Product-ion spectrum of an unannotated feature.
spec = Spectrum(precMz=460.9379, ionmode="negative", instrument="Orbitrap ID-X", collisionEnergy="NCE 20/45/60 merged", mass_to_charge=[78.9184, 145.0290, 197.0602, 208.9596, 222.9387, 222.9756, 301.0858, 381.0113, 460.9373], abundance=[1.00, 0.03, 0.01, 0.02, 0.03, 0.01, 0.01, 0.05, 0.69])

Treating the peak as [M-H]- leaves a neutral of 460.9379 + 1.0073 = 461.9452 Da.
The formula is C20H16Br2O3 (-3.1 ppm, RDBE 12).
Consistent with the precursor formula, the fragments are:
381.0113 C20H14BrO3-, loss of hydrogen bromide (BrH)
145.0290 C9H5O2-, loss of C11H10Br2O
78.9184 Br-, loss of C20H15BrO3; bromide
Identified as Histone Acetyltransferase Inhibitor II (C20H16Br2O3); SMILES: c1cc(O)c(Br)cc1C=C1CCCC(=Cc2ccc(O)c(Br)c2)C1=O
Stereochemistry: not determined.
